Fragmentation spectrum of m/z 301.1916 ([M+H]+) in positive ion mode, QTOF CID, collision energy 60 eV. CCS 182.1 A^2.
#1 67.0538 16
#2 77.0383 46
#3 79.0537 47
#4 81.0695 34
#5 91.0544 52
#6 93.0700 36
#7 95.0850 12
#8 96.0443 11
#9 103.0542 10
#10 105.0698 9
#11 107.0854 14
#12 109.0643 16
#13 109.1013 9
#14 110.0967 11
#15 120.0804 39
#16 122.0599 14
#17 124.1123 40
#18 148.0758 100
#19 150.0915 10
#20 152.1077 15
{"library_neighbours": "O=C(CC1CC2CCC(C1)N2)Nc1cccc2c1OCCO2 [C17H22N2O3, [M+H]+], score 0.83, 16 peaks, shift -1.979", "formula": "C18H24N2O2", "smiles": "C12CCC(CC(CC(=O)Nc3ccc4c(c3)CCCO4)C1)N2"}
